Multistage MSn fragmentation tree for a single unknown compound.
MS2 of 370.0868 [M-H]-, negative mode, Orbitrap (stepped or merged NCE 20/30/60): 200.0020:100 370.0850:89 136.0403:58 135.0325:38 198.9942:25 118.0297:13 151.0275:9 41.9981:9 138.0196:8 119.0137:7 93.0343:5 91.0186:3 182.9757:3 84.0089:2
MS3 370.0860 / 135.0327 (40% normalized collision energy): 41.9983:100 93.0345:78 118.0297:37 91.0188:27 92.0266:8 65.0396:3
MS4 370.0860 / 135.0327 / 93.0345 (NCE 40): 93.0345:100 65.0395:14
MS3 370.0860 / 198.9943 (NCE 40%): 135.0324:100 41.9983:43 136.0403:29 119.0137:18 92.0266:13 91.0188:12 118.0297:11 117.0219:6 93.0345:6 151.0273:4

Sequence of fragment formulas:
C18H16N3O4S-, minus C11H11N2O2S gives C7H5NO2-, minus CNO gives C6H5O-
C18H16N3O4S-, minus C11H11N2 gives C7H5NO4S-
Which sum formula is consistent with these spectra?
C18H17N3O4S
Proposed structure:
NC(=O)c1cc(S(=O)(=O)Nc2ccc3cc(C4CC4)[nH]c3c2)ccc1O
Compound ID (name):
CD73-IN-1
